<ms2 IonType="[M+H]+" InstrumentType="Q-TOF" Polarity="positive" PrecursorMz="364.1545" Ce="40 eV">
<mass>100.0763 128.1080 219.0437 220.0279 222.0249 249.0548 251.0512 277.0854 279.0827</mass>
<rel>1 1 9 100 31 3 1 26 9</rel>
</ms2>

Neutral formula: C17H22ClN5O2. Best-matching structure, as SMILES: Cc1nn(-c2cccc(Cl)c2)nc1C(=O)NCCCN1CCOCC1.
